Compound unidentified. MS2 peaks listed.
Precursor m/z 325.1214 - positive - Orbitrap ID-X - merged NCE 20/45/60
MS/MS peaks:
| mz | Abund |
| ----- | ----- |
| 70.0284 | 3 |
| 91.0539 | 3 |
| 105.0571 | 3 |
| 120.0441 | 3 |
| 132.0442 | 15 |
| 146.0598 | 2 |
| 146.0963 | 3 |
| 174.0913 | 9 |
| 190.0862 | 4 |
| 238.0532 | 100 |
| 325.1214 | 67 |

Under [M+H]+, neutral M equals 325.1214 - 1.0073 = 324.1141 Da.
Entry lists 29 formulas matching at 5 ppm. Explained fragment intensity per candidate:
C15H20N2O4S -0.8 ppm, 100%
C13H14F2N6O2 -1.6 ppm, 100%
C16H13FN6O +2.0 ppm, 97%
Explained-intensity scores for C15H20N2O4S and C13H14F2N6O2 are indistinguishable; the molecular formula is C15H20N2O4S (-0.8 ppm, RDBE 7).
Peak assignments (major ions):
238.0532 C11H12NO3S+, loss of morpholine (C4H9NO)
190.0862 C11H12NO2+, loss of C4H9NO2S
174.0913 C11H12NO+, loss of C4H9NO3S
146.0963 C10H12N+, loss of C5H9NO4S
132.0442 C8H6NO+, loss of C7H15NO3S
120.0441 C7H6NO+, loss of C8H15NO3S
105.0571 C7H7N+, loss of C8H14NO4S
Give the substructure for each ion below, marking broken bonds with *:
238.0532 *C(=O)c1ccc(N2CCCCS2(=O)=O)cc1
190.0862 *c1ccc(C(=O)N2CCOCC2)cc1
Correct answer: O=C(c1ccc(N2CCCCS2(=O)=O)cc1)N1CCOCC1 with formula C15H20N2O4S
